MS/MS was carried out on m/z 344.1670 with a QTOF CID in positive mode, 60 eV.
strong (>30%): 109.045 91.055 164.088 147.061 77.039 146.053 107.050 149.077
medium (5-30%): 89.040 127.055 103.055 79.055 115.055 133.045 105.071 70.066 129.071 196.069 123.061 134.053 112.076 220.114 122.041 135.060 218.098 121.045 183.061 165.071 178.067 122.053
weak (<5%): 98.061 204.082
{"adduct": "[M+H]+", "formula": "C20H22FNO3", "groups": "amide; alcohol; benzene ring; pyrrolidine; aryl fluoride", "smiles": "CC(Oc1cccc(CO)c1)C(=O)N1CCCC1c1cccc(F)c1"}
